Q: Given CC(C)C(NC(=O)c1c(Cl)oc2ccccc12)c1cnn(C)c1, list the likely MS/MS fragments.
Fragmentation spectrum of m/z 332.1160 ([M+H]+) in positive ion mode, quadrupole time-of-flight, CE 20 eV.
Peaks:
```
95.061: 5
137.108: 100
178.990: 6
250.064: 3
332.117: 66
```
CCS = 184.1
